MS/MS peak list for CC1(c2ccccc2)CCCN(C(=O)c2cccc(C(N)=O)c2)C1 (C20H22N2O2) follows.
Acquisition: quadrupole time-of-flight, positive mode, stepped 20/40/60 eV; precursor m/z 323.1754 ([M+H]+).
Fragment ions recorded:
148.040 100 C8H6NO2+
323.176 89 C20H23N2O2+
91.055 26 C7H7+
92.050 20 C6H6N+
120.045 18 C7H6NO+
103.018 16 C7H3O+
117.070 7 C9H9+
75.023 6 C6H3+
105.070 5 C8H9+
165.066 4 C8H9N2O2+
115.055 3 C9H7+
65.039 2
Ion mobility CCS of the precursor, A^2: 176.9
